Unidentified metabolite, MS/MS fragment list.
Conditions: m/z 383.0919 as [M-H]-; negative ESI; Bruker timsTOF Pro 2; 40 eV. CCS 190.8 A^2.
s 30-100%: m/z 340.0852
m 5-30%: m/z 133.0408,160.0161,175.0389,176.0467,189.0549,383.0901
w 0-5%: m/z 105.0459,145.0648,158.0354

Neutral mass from [M-H]-: 383.0919 + 1.0073 = 384.0992 Da.
Of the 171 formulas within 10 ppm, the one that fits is C19H17ClN4O3 (+0.7 ppm, RDBE 13).
Breaking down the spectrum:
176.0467 C8H6N3O2-, loss of C11H10ClNO
160.0161 C7H2N3O2-, loss of C12H14ClNO
Portions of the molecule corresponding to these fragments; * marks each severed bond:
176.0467 *c1cc(C)c2c(=O)[nH]c(O)nc2n1
160.0161 *c1cc(*)c2c(=O)[nH]c(O)nc2n1
The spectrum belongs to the C19H17ClN4O3 compound Cc1cc(C(=O)NCC2(c3ccccc3Cl)CC2)nc2nc(O)[nH]c(=O)c12.
